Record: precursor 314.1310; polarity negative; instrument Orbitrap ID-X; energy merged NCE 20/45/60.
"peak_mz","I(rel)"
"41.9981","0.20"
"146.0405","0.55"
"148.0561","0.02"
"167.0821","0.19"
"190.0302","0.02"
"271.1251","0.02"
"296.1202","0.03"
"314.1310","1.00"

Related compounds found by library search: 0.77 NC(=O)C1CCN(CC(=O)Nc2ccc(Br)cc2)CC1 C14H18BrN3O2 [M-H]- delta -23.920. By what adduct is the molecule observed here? [M-H]-. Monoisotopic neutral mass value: 315.1383. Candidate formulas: C17H18FN3O2 (-0.1 ppm), C10H26N3O4PS (+0.4 ppm), C18H22NO2P (-1.7 ppm), C14H19F2N3O3 (-3.7 ppm), C10H15F2N9O (+4.8 ppm); 18 CHNOPSFCl formulas within 5 ppm. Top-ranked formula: C17H18FN3O2. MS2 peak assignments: 296.1202 C17H15FN3O-; 167.0821 C8H11N2O2-; 146.0405 C9H5FN-; 41.9981 CNO-. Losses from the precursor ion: H2O (water) to 296.1202. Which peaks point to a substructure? 41.9981 = cyanate. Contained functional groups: amide, benzene ring, pyridine, aryl fluoride. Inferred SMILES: NC(=O)C1(NC(=O)c2cnc3ccc(F)cc3c2)CCCCC1.
